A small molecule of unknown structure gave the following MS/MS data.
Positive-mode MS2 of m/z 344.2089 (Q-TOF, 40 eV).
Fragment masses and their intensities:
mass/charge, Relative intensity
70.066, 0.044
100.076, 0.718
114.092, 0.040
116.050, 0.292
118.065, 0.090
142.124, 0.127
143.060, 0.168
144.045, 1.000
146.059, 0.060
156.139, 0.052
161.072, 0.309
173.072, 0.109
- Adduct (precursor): [M+H]+
- Any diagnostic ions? 100.076 = methylene-morpholinium
- Neutral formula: C18H25N5O2
- Identify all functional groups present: amide, tertiary amine, benzene ring, morpholine
- Output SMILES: CC(C)C(CNC(=O)c1ccccc1-n1ccnn1)N1CCOCC1
- Give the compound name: N-[3-methyl-2-(morpholin-4-yl)butyl]-2-(1H-1,2,3-triazol-1-yl)benzamide
